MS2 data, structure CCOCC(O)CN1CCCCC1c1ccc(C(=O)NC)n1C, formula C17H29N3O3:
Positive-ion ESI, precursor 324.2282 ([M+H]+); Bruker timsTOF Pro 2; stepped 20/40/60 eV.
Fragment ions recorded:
- abundant, above 30% of base peak: 148.1128 [C10H14N+]; 205.1343 [C12H17N2O+]; 324.2289 [C17H30N3O3+]; 192.1024 [C11H14NO2+]; 94.0657 [C6H8N+]; 293.1865 [C16H25N2O3+]
- less abundant, 5-30%: 120.0808 [C8H10N+]; 174.0923 [C11H12NO+]; 107.0733 [C7H9N+]; 132.0812 [C9H10N+]; 203.1186 [C12H15N2O+]; 134.0968 [C9H12N+]
